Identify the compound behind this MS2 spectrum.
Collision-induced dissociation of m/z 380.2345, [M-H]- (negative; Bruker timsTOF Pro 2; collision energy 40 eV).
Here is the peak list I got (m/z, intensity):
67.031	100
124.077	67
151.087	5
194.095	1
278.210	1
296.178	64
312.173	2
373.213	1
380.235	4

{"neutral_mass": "381.2416", "fragments": "296.178 C18H22N3O-; 151.087 C8H11N2O-; 67.031 C3H3N2-", "formula": "C23H31N3O2", "rdbe": "10", "smiles": "O=C(NCC1(Cc2ccccc2)CCCCC1)c1ccnn1C1CCOCC1"}
